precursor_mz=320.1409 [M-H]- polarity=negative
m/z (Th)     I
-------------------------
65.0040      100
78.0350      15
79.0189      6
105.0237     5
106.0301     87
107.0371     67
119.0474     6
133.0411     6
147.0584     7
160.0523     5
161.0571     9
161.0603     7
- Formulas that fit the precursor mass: C12H19N9S (-0.7 ppm), C19H19N3O2 (+1.4 ppm), C12H24FN5S2 (+7.7 ppm); 34 CHNOPSFCl formulas within 10 ppm
- Predicted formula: C19H19N3O2
- What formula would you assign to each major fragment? 160.0523 C8H6N3O-; 147.0584 C8H7N2O-; 133.0411 C7H5N2O-
- Functional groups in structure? amide; benzene ring; pyridine
- Resolved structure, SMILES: Cc1cc(C(=O)NCc2ccc3c(c2)CCC3)c2c(C)noc2n1
- MS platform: Bruker timsTOF Pro 2
- CE: 60 eV
- CCS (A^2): 185.0
